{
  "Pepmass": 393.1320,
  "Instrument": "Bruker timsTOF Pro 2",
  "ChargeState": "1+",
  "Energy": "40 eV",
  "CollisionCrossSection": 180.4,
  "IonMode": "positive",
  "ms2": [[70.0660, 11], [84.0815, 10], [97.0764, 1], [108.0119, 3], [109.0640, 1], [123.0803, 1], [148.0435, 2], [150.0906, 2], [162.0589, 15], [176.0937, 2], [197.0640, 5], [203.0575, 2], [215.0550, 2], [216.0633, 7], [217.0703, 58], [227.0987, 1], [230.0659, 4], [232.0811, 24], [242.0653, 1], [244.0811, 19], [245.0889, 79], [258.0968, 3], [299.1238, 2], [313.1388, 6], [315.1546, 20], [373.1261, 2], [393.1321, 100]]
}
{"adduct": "[M+H]+", "neutral_mass": "392.1242", "candidate_formulas": "C14H19F3N6O2S (+1.3 ppm), C14H16F4N6O3 (+6.9 ppm), C11H21Cl2F3N8 (+7.4 ppm), C15H31Cl2O5P (-9.9 ppm); 162 CHNOPSFCl formulas within 10 ppm", "formula": "C14H19F3N6O2S", "fragments": "315.1546 C13H18F3N6+, 313.1388 C13H16F3N6+, 244.0811 C9H9F3N5+, 232.0811 C8H9F3N5+, 230.0659 C8H7F3N5+, 217.0703 C8H8F3N4+, 84.0815 C5H10N+, 70.0660 C4H8N+", "diagnostic_ions": "70.0660 = pyrrolinium (proline/pyrrolidine immonium)", "groups": "sulfonamide; pyrrolidine; trifluoromethyl", "smiles": "Cc1c(NCC2CCCN2S(C)(=O)=O)nn2c(C(F)(F)F)nnc2c1C"}
